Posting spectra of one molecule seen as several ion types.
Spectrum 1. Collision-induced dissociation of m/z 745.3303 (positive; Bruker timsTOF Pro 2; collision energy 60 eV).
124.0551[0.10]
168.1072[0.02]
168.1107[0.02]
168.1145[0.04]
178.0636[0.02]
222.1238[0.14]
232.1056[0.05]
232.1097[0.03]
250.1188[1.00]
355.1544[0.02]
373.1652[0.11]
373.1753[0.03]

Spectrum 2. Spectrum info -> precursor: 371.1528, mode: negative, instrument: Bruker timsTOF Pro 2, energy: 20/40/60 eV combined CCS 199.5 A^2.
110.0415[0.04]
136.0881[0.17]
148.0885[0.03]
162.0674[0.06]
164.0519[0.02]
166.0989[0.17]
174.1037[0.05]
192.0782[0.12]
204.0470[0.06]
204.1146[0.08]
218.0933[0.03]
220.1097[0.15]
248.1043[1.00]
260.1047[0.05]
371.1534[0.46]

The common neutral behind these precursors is 372.1615 from 745.3303 as [2M+H]+; 372.1601 from 371.1528 as [M-H]-.
{"formula": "C19H21FN4O3", "fragments": "from the [2M+H]+ precursor, 250.1188 C12H16N3O3+; 222.1238 C11H16N3O2+; 124.0551 C7H7FN+", "smiles": "O=C(Nc1cc(C2CCOCC2)[nH]n1)C1CC(=O)N(c2ccc(F)cc2)C1"}
